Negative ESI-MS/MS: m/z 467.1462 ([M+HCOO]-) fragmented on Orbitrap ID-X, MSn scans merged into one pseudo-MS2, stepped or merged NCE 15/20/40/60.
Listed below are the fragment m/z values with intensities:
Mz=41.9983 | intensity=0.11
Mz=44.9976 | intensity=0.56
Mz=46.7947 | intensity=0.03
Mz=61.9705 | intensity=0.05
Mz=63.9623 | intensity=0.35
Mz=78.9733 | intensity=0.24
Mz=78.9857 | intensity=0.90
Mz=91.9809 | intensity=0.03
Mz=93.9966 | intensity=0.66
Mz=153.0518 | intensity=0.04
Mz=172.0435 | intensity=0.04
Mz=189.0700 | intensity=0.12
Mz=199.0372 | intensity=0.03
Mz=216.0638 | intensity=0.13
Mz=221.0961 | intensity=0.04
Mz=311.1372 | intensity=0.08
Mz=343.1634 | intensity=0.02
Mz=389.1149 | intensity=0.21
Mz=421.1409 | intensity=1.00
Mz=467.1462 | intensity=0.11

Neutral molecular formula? C18H25F3N2O4S. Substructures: amide, methoxy, sulfonamide, benzene ring, piperidine, trifluoromethyl. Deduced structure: COC1(CNC(=O)CCc2ccc(C(F)(F)F)cc2)CCN(S(C)(=O)=O)CC1.
